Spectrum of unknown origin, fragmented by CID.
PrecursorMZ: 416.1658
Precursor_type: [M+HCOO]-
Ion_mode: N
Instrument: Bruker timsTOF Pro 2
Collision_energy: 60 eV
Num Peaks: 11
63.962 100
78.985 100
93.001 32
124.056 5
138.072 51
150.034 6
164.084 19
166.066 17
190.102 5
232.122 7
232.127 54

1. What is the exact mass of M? 371.1679
2. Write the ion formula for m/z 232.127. C13H15FN3-
3. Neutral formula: C17H26FN3O3S
4. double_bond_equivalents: 6
5. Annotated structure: CCS(=O)(=O)CCNC(=O)NC1CCCN(c2ccc(F)cc2C)C1
